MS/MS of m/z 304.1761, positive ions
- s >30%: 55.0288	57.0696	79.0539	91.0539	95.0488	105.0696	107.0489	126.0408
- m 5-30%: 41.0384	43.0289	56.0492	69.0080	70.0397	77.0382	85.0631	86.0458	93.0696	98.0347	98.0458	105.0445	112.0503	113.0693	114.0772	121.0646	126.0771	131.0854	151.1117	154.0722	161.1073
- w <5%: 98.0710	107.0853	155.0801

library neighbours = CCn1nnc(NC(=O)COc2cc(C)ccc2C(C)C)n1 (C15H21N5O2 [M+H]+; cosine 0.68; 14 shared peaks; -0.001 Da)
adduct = [M+H]+
neutral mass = 303.1695
formula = C15H21N5O2
diagnostic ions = 91.0539 = benzyl/tropylium, 57.0696 = butyl cation
smiles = CCC(C)c1ccc(OCC(=O)Nc2nnn(CC)n2)cc1
name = 2-[4-(butan-2-yl)phenoxy]-N-(2-ethyl-2H-tetrazol-5-yl)acetamide
instrument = Orbitrap ID-X
collision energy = 60% (normalized)
